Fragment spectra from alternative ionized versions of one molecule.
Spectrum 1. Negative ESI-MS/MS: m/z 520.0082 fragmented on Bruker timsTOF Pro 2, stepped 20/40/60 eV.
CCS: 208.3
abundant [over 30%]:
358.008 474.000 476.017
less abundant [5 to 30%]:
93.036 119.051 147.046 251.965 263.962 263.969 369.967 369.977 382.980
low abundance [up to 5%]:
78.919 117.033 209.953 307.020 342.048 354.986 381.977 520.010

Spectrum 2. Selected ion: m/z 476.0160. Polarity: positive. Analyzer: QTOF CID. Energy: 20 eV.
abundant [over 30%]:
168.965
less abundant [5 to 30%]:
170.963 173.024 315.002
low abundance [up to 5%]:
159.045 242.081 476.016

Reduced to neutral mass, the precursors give 475.0100 from 520.0082 as [M+HCOO]-; 475.0087 from 476.0160 as [M+H]+.
Formula: C21H18BrNO5S
Fragments: from the [M+H]+ precursor, 173.024 C10H5O3+; 168.965 C7H6Br+
Smiles: c1(CN(C(=O)c2cc3ccccc3oc2=O)C2CCS(=O)(=O)C2)cccc(Br)c1
